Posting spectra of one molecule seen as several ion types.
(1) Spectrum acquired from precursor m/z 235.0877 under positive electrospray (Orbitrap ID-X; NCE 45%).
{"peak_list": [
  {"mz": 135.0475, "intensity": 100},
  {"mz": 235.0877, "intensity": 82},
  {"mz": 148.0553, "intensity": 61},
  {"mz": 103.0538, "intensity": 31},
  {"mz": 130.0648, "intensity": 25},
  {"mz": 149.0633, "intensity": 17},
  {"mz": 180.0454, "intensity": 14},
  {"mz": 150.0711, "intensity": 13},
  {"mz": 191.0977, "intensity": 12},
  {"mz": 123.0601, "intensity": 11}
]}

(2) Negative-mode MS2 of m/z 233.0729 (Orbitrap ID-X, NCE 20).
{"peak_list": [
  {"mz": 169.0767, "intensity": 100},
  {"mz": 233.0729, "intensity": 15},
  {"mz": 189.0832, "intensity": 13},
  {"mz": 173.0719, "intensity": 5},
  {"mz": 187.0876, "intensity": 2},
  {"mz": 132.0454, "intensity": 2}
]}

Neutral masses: 234.0804 from 235.0877 as [M+H]+, 234.0802 from 233.0729 as [M-H]-.
Formula: C12H11FN2O2
Fragments: from the [M+H]+ precursor, 191.0977 C11H12FN2+
Smiles: Cc1cc(C)n(-c2ccc(C(=O)O)cc2F)n1
